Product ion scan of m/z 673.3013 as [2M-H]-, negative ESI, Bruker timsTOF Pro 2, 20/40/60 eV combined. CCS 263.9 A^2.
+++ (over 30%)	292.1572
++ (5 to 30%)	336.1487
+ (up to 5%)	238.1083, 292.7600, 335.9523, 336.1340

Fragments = 292.1572 C17H18N5-
Formula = C18H19N5O2
Rdbe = 12
Smiles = Cc1nn(C)c2nc(C=Cc3cnn(C4CCC4)c3)cc(C(=O)O)c12
